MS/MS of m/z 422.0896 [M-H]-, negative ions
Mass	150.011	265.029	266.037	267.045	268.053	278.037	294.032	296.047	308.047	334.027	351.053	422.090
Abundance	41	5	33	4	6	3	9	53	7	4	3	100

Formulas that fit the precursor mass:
C11H20ClF2N5O8 (+0.1 ppm), C17H21Cl2F6N (+3.2 ppm), C21H18N3O5P (-3.6 ppm), C22H18ClN3O4 (-4.0 ppm); 112 CHNOPSFCl formulas within 5 ppm
Neutral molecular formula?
C22H18ClN3O4
Q: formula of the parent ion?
C22H17ClN3O4-
Key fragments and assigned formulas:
351.053 C19H12ClN2O3-, 294.032 C17H9ClNO2-, 268.053 C16H11ClNO-, 150.011 C8H5ClN-
Which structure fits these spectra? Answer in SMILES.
CN1CC(=O)N2C(Cc3cc4c(cc3C2c2c[nH]c3ccc(Cl)cc23)OCO4)C1=O
MS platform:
Orbitrap ID-X
Which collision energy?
merged NCE 20/30/60
